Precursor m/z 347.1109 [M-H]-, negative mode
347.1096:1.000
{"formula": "C20H14F2N4", "instrument": "Orbitrap ID-X", "collision_energy": "NCE 20"}
